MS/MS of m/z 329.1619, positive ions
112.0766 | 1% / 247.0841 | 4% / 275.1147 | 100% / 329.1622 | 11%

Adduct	[M+H]+
Formula	C17H20N4O3
Fragments	275.1147 C13H15N4O3+, 247.0841 C11H11N4O3+
Smiles	CNC(=O)C1(c2nc(-c3ccc(OCC4CC4)nc3)no2)CCC1
Instrument	Bruker timsTOF Pro 2
Collision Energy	20 eV
